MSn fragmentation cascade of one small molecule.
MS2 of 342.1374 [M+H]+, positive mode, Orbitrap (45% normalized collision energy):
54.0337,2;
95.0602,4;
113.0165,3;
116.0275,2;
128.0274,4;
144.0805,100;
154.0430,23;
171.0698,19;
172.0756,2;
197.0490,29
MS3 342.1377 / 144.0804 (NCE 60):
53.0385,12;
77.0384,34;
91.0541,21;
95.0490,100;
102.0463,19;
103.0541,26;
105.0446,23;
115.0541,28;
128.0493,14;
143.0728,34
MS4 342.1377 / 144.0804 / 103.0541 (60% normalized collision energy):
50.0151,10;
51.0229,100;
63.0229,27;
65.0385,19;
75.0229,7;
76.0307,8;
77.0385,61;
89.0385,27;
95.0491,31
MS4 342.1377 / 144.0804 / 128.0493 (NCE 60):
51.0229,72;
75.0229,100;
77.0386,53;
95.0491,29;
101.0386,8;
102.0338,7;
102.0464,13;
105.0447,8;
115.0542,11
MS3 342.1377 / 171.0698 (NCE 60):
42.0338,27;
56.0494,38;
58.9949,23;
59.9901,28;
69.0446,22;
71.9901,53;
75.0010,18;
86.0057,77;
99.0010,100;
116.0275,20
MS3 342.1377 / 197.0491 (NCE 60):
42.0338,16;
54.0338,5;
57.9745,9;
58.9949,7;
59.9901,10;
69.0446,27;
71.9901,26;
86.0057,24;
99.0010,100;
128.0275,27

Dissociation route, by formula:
C17H20N5OS+, minus C7H10N4OS gives C10H10N+, minus C2H3N gives C8H7+
C17H20N5OS+, minus C7H10N4OS gives C10H10N+, minus CH4 gives C9H6N+
C17H20N5OS+, minus C11H9NO gives C6H11N4S+
C17H20N5OS+, minus C10H11N gives C7H9N4OS+
FORMULA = C17H19N5OS
NAME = N-[1-(5-methyl-1,3,4-thiadiazol-2-yl)azetidin-3-yl]-2-(1-methyl-1H-indol-3-yl)acetamide
SMILES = Cc1nnc(N2CC(NC(=O)Cc3cn(C)c4ccccc34)C2)s1
